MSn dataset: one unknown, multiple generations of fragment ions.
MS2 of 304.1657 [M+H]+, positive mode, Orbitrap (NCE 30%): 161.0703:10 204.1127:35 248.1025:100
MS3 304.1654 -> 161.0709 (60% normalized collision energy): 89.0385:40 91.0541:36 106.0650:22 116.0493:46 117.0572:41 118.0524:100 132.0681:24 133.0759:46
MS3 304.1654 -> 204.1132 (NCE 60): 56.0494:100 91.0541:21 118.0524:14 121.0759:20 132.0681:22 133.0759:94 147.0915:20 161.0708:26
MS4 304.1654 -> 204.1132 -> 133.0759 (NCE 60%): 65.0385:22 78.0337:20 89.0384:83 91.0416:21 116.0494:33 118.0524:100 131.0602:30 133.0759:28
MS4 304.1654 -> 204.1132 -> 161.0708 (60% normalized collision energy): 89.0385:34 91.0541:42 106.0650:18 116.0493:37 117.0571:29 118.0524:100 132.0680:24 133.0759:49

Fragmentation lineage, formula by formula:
C16H22N3O3+ -(C7H13NO2)-> C9H9N2O+
C16H22N3O3+ -(C5H8O2)-> C11H14N3O+ -(C3H5NO)-> C8H9N2+
C16H22N3O3+ -(C5H8O2)-> C11H14N3O+ -(C2H5N)-> C9H9N2O+
1. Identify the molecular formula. C16H21N3O3
2. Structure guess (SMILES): CC(C)(C)OC(=O)N1CCC2(CC1)C(=O)Nc1ncccc12
